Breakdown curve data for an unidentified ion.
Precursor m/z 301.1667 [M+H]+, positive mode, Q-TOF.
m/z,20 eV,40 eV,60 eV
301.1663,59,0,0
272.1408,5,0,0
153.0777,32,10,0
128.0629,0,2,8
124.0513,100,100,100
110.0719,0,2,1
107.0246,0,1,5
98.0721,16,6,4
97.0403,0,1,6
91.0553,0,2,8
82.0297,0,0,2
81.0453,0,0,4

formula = C16H20N4O2
smiles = c1cccc(C2OCCC2CNC(=O)c2cnn(C)c2N)c1
